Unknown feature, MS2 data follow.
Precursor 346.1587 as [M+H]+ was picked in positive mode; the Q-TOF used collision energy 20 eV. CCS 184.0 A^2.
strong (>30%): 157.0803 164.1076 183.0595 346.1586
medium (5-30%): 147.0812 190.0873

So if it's [M+H]+, the molecule itself is 346.1587 - 1.0073 = 345.1514 Da.
Mass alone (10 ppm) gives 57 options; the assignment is C18H23N3O2S, error +0.9 ppm, RDBE 9.
Product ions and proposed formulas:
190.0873 C11H12NO2+, loss of C7H12N2S
183.0595 C8H11N2OS+, loss of C10H13NO
164.1076 C10H14NO+, loss of C8H10N2OS
157.0803 C7H13N2S+, loss of C11H11NO2
147.0812 C10H11O+, loss of C8H13N3OS
These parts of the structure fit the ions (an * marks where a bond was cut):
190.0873 *C(=O)N1CCCC1c1ccc(O)cc1
183.0595 *C(=O)Nc1nc(C(C)C)c(C)s1
164.1076 *N1CCCC1c1ccc(O)cc1
157.0803 *Nc1nc(C(C)C)c(C)s1
Structure: Cc1sc(NC(=O)N2CCCC2c2ccc(O)cc2)nc1C(C)C (C18H23N3O2S).
